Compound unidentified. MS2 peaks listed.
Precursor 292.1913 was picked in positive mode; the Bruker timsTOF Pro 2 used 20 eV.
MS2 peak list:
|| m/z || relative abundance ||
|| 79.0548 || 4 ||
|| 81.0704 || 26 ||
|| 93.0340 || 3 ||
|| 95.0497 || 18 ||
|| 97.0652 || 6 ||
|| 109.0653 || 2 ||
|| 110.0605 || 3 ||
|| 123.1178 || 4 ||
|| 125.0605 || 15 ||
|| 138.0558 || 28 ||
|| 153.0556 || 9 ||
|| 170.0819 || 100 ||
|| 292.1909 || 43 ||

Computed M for [M+H]+: 292.1913 - 1.0073 = 291.1840
Candidates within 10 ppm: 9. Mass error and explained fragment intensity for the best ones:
C10H25N7OS -0.4 ppm, 99%
C17H25NO3 +2.0 ppm, 100%
C15H27F2NS +2.7 ppm, 65%
C12H26ClN5O +4.9 ppm, 75%
C11H26N5O2P +5.5 ppm, 81%
Fragment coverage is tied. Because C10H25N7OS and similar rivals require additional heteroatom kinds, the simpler C17H25NO3 is chosen (+2.0 ppm; RDBE 6).
Main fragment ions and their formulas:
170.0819 C8H12NO3+, loss of C9H14
153.0556 C8H9O3+, loss of C9H17N
138.0558 C7H8NO2+, loss of C10H18O
125.0605 C7H9O2+, loss of C10H17NO
123.1178 C9H15+, loss of C8H11NO3
97.0652 C6H9O+, loss of C11H17NO2
95.0497 C6H7O+, loss of C11H19NO2
81.0704 C6H9+, loss of C11H17NO3
79.0548 C6H7+, loss of C11H19NO3
Annotation: C1C2(C(=O)NC(C3CCC3)C3CCC3)CC1(C(=O)OC)C2, C17H25NO3
